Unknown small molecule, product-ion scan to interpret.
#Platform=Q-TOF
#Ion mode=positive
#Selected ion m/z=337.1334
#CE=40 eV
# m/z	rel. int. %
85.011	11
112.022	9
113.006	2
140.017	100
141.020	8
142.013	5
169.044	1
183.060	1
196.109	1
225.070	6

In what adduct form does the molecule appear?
[M+H]+
Exact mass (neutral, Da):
336.1256
Report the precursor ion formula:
C15H21N4O3S+
Label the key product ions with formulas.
225.070 C10H13N2O2S+; 140.017 C6H6NOS+; 112.022 C5H6NS+
Which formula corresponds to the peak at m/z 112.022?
C5H6NS+
What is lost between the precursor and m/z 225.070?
C5H8N2O
What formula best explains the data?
C15H20N4O3S
Degree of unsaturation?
8
Can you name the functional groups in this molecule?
amide; morpholine; thiazole
Molecular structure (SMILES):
CCc1ncsc1C(=O)N1CCOC(c2nnc(C(C)C)o2)C1
Substance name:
4-(4-ethyl-1,3-thiazole-5-carbonyl)-2-[5-(propan-2-yl)-1,3,4-oxadiazol-2-yl]morpholine
